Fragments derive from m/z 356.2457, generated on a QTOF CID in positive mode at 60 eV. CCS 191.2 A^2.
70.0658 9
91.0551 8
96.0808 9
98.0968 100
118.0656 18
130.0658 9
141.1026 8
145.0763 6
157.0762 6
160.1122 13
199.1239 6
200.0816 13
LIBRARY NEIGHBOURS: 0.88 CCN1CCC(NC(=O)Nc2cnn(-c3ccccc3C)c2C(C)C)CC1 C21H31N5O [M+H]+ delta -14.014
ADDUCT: [M+H]+
NEUTRAL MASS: 355.2372
FORMULA: C20H29N5O
FRAGMENTS: 200.0816 C11H10N3O+; 98.0968 C6H12N+; 96.0808 C6H10N+
SMILES: Cc1ccccc1-n1ncc(NC(=O)NC2CCN(C)CC2)c1C(C)C
